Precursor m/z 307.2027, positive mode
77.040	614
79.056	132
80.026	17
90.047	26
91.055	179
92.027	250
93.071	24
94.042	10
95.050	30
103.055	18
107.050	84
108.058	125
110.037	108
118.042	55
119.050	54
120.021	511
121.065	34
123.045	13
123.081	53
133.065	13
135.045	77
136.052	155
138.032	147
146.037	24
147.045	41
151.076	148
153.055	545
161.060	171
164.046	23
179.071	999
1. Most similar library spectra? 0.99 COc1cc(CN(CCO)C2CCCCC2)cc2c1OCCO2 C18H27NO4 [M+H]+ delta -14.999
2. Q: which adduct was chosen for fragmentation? [M+H]+
3. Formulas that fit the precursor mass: C16H31ClO3 (-2.4 ppm), C17H26N2O3 (+3.5 ppm), C15H28F2N2S (+4.2 ppm), C10H23FN8O2 (+8.6 ppm); 15 CHNOPSFCl formulas within 10 ppm
4. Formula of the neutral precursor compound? C17H26N2O3
5. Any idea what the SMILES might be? c1(CNCC2CCCN(C)C2)cc(OC)c2c(c1)OCCO2
6. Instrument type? Bruker timsTOF Pro 2
7. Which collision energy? 60 eV
